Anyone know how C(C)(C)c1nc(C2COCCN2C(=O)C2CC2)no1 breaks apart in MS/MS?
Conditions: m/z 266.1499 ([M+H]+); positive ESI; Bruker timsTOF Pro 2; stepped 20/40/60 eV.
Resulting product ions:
| 69.033 | 16 |;
| 86.060 | 100 |;
| 111.055 | 3 |;
| 128.082 | 7 |;
| 154.087 | 25 |;
| 196.108 | 7 |;
| 198.124 | 32 |;
| 266.150 | 5 |
CCS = 158.5
